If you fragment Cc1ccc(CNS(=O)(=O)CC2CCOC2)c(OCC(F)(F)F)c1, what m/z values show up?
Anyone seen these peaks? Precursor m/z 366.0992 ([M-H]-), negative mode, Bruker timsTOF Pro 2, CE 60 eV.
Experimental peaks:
63.9617 14
78.9988 6
92.0491 7
101.0390 31
107.0498 20
128.0505 4
130.0657 4
132.0464 40
134.0605 6
143.0391 4
149.0282 6
149.0407 4
156.0469 7
157.0528 12
158.0599 61
160.0569 41
161.0287 3
161.0413 5
164.0406 4
176.0517 100
